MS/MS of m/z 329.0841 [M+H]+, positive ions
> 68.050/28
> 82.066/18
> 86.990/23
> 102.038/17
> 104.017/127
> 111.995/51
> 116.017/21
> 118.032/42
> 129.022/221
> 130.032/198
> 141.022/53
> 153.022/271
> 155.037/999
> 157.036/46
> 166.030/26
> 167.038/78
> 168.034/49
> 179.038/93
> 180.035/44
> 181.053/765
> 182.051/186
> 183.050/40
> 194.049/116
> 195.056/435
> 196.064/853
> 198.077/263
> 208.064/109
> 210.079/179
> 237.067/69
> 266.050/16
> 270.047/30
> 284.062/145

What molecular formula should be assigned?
C13H17ClN4O2S
Precursor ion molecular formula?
C13H18ClN4O2S+
Top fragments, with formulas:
284.062 C12H15ClN3OS+, 210.079 C10H13ClN3+, 196.064 C9H11ClN3+, 181.053 C9H10ClN2+, 155.037 C7H8ClN2+, 153.022 C7H6ClN2+, 130.032 C5H8NOS+, 129.022 C5H6ClN2+
2D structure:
NC(=O)CSCC(=O)N1CCN(c2cc(Cl)ccn2)CC1
Any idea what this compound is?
2-({2-[4-(4-chloropyridin-2-yl)piperazin-1-yl]-2-oxoethyl}sulfanyl)acetamide
Instrument:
Bruker timsTOF Pro 2
Energy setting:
40 eV
CCS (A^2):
167.8
